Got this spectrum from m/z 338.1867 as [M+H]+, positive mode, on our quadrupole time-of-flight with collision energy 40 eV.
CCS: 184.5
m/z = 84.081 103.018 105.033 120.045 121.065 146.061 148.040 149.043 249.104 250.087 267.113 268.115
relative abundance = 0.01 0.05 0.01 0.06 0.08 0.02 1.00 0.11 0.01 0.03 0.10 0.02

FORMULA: C20H23N3O2
FRAGMENTS: 267.113 C16H15N2O2+, 148.040 C8H6NO2+, 120.045 C7H6NO+
SMILES: NC(=O)c1ccc(C(=O)Nc2ccc(CCN3CCCC3)cc2)cc1
